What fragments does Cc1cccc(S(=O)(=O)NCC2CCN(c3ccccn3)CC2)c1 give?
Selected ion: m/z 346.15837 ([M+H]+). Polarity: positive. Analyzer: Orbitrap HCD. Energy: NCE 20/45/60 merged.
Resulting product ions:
|mass/charge|height|
|---:|---:|
|95.06005|16|
|107.06006|39|
|109.06446|7|
|119.06006|10|
|121.07572|29|
|147.09145|9|
|175.12294|70|
|346.15813|100|
